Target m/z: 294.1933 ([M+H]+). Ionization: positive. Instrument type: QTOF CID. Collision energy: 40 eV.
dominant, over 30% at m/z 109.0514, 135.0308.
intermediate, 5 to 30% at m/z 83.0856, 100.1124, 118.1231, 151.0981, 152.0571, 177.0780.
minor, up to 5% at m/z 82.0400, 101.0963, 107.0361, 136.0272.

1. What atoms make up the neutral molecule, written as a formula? C14H23N5O2
2. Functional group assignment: alcohol; nitrile; urea; pyrazole
3. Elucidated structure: CC(C)n1cc(C#N)c(NC(=O)NC(CO)C(C)(C)C)n1
